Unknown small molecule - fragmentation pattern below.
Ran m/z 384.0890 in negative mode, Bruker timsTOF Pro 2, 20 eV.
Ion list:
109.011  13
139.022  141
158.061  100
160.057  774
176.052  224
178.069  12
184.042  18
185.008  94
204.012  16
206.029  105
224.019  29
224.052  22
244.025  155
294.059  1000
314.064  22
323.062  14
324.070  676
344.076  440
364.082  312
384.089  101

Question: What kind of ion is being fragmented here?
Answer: [M-H]-
Question: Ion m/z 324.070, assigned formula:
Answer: C18H14NO3S-
Question: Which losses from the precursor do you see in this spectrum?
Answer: FH (hydrogen fluoride) to 364.082
Question: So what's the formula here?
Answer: C18H18F3NO3S
Question: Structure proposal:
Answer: Cc1ccc(CNC(=O)c2cc3c(s2)CCOC3)c(OCC(F)(F)F)c1
